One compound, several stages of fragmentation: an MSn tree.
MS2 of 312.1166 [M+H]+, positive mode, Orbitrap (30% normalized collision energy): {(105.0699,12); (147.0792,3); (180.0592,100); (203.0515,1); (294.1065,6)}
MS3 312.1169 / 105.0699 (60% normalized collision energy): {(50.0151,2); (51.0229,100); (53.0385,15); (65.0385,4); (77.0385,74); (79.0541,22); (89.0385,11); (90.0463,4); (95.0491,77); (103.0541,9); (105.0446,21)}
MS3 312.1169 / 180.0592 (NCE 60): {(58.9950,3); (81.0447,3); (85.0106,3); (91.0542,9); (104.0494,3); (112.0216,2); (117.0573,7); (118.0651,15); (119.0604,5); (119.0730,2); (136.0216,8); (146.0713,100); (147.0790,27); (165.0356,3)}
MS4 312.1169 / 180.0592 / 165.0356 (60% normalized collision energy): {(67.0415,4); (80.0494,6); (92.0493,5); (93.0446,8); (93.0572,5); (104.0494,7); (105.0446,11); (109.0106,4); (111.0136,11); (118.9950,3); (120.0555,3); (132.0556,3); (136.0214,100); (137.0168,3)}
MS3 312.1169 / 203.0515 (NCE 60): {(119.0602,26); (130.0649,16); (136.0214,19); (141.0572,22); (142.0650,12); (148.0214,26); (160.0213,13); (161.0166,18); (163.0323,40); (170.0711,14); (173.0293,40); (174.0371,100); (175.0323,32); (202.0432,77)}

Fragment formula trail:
C17H18N3OS+, minus C9H9N3OS gives C8H9+
C17H18N3OS+, minus C9H8O gives C8H10N3S+, minus CH3 gives C7H7N3S+
FORMULA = C17H17N3OS
NAME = N-[2-METHYL-5-(1H-PYRAZOL-5-YL)THIOPHEN-3-YL]-3-PHENYLPROPANAMIDE
SMILES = Cc1sc(-c2ccn[nH]2)cc1NC(=O)CCc1ccccc1
